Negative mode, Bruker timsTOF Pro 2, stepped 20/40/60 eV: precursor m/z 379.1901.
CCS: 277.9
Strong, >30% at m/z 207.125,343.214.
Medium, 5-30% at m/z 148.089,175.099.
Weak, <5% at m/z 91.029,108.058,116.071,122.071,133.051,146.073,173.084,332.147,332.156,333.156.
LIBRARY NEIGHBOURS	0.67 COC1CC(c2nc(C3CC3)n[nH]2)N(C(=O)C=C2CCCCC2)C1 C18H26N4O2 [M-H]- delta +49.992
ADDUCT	[M+Cl]-
FORMULA	C19H28N4O2
SMILES	COC1CC(c2nc(C3CC3)n[nH]2)N(C(=O)C=C2CCC(C)CC2)C1
